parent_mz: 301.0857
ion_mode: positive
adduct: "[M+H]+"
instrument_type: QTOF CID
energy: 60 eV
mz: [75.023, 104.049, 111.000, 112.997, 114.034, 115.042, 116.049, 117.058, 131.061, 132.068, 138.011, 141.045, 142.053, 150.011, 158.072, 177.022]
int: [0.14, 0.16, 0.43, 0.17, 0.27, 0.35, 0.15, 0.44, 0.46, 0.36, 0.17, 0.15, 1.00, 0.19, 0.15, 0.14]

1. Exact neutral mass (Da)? 300.0778
2. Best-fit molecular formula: C15H13ClN4O
3. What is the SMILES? N#CC1(CC(=O)Nc2ccn(-c3ccccc3Cl)n2)CC1
